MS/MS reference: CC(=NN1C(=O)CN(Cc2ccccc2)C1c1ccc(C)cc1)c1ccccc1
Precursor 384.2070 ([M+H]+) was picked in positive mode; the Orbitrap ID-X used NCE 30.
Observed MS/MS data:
{"mz": [237.1386,91.0539,120.0805,105.0696,118.0649,384.2073,210.1274,132.0804,175.0866], "I": [100,32,14,12,8,4,3,2,2], "ann": ["C16H17N2+","C7H7+","C8H10N+","C8H9+","C8H8N+","C25H26N3O+","C15H16N+","C9H10N+","C10H11N2O+"]}
